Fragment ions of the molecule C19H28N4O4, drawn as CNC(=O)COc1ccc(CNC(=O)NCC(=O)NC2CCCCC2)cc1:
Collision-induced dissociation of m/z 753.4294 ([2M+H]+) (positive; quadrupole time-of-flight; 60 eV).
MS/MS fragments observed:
178.087 ... 70%
157.134 ... 100%
100.112 ... 7%
75.056 ... 3%
72.045 ... 9%
